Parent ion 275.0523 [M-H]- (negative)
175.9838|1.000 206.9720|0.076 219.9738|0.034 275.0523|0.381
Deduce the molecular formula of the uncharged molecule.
C10H16N2O3S2
Assign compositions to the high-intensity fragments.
175.9838 C5H6NO2S2-
Which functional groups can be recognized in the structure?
amide; sulfonamide; thiophene
Candidate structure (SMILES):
CCC(C)NC(=O)c1cc(S(N)(=O)=O)c(C)s1
Which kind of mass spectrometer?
Orbitrap ID-X
Which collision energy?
NCE 20%
